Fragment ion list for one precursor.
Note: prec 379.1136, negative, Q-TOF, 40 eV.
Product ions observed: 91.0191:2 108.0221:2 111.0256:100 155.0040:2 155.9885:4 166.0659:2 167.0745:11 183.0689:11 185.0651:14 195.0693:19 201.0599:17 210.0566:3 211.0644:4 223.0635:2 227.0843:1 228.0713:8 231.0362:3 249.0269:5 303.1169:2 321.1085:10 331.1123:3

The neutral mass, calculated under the [M-H]- assumption, is 379.1136 + 1.0073 = 380.1209 Da.
The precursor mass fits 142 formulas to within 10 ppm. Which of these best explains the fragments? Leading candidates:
C18H21FN2O4S +0.7 ppm, 99%
C11H21FN8O2S2 -1.1 ppm, 98%
C17H19F2N4O2P -1.3 ppm, 96%
C14H20N8OS2 +1.9 ppm, 98%
Scoring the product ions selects C18H21FN2O4S (mass error +0.7 ppm, RDBE 9).
Breaking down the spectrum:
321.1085 C16H18FN2O2S-, loss of C2H2O2
111.0256 C6H4FO-, loss of C12H16N2O3S
Likely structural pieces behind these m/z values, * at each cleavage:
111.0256 *Oc1ccccc1F
Note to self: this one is CCN(CC)S(=O)(=O)c1ccc(NC(=O)COc2ccccc2F)cc1, C18H21FN2O4S.
